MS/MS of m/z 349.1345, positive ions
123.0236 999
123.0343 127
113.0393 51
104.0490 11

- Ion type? [M+H]+
- How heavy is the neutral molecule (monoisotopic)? 348.1274
- Give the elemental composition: C21H17FN2O2
- Formula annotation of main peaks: 123.0236 C7H4FO+
- Which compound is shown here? 1-(4-fluorobenzoyl)-5-(5-methyl-2-furyl)-3-phenyl-4,5-dihydro-1H-pyrazole
- Structure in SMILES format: Cc1ccc(C2CC(c3ccccc3)=NN2C(=O)c2ccc(F)cc2)o1
- MS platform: Orbitrap ID-X
- Energy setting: 60% (normalized)
